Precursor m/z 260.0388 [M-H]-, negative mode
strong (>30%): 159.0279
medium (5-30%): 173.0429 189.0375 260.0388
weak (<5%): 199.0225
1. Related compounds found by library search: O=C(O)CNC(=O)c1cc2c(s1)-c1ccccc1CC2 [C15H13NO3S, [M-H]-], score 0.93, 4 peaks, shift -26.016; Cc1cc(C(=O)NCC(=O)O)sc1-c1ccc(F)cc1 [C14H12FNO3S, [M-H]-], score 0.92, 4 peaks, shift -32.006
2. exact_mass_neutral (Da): 261.0460
3. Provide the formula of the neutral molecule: C13H11NO3S
4. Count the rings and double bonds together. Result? 9
5. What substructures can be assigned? carboxylic acid; amide; benzene ring; thiophene
6. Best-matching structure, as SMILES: O=C(O)CNC(=O)c1ccc(-c2ccccc2)s1
7. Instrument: Bruker timsTOF Pro 2
8. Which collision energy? 20 eV
9. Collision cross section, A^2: 176.7
